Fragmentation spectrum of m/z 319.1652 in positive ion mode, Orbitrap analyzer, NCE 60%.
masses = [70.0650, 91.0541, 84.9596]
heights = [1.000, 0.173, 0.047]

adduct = [M+H]+
neutral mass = 318.1580
candidate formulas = C17H22N2O4 (-0.1 ppm), C8H24FN6O4P (-0.5 ppm), C17H28ClFS (-1.6 ppm), C12H23ClN6O2 (+2.6 ppm), C10H19FN8O3 (+4.7 ppm); 17 CHNOPSFCl formulas within 5 ppm
formula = C17H22N2O4
rdbe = 8
name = Noopept
smiles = CCOC(=O)CNC(=O)C1CCCN1C(=O)Cc1ccccc1
